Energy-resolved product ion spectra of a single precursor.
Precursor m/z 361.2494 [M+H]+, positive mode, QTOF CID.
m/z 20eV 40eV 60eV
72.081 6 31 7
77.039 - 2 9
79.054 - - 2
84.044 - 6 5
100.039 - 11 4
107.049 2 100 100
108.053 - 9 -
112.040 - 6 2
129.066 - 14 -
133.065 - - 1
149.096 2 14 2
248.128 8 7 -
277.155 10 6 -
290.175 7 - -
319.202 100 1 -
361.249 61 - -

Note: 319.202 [C18H27N2O3+] is the top peak at low CE, replaced by 107.049 [C7H7O+] once the energy is high.
Q: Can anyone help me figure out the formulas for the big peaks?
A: 319.202 C18H27N2O3+, 277.155 C15H21N2O3+, 149.096 C10H13O+, 129.066 C5H9N2O2+, 107.049 C7H7O+, 100.039 C4H6NO2+, 72.081 C4H10N+
Q: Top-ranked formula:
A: C21H32N2O3
Q: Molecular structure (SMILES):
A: CC(CCc1ccc(OC(C)C)cc1)NC(=O)C1CC(=O)N(C(C)C)C1
